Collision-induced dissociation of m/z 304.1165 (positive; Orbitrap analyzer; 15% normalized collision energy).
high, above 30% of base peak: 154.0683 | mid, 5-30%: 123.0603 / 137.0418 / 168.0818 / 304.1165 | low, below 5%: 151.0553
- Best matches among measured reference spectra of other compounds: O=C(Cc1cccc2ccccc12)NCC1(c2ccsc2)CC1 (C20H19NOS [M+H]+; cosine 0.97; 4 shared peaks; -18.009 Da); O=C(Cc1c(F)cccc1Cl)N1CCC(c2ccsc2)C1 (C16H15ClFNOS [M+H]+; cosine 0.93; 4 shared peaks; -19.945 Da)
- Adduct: [M+H]+
- Monoisotopic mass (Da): 303.1093
- Formulas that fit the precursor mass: C17H18FNOS (-0.3 ppm), C9H22NO8P (+3.0 ppm), C12H13N7O3 (+4.1 ppm), C8H18FN3O8 (+4.7 ppm), C12H13F4N5 (-4.9 ppm); 21 CHNOPSFCl formulas within 5 ppm
- Write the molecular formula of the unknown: C17H18FNOS
- What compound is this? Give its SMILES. O=C(CCc1ccccc1F)NCC1(c2ccsc2)CC1
